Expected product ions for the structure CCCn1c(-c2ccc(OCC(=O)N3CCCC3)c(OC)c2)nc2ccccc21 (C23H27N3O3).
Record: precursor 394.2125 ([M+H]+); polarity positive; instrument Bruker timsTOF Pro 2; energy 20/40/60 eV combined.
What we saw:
182.084 5
211.087 7 C13H11N2O+
239.082 41 C14H11N2O2+
252.126 5 C16H16N2O+
253.098 4 C15H13N2O2+
253.133 5 C16H17N2O+
281.129 48 C17H17N2O2+
295.144 4 C18H19N2O2+
394.214 100 C23H28N3O3+
Ion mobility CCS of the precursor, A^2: 204.4
